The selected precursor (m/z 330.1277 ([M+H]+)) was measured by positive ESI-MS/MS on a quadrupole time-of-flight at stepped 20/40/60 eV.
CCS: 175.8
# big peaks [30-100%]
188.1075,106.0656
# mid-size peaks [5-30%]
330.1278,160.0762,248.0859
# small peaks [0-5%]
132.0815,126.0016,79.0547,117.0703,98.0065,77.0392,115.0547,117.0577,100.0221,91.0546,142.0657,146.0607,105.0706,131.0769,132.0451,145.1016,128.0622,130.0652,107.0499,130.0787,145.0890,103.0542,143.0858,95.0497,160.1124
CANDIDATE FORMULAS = C14H20FN3O3S (-1.6 ppm), C17H19N3O2S (+1.9 ppm), C13H25ClFNO3S (-7.1 ppm), C8H18F2N7O3P (+8.3 ppm); 54 CHNOPSFCl formulas within 10 ppm
FORMULA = C17H19N3O2S
DIAGNOSTIC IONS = 91.0546 = benzyl/tropylium; 77.0392 = phenyl
SMILES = Cc1ncc(C(=O)NCc2cccc(NC(=O)C3CCC3)c2)s1
